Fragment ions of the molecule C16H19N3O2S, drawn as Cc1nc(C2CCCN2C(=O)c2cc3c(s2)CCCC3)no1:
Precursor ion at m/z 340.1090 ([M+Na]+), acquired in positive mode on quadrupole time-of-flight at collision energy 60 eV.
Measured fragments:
big peaks: 165.037
mid-size peaks: 93.071, 137.007
small peaks: 77.039, 91.055, 97.011, 106.063, 109.011, 137.043
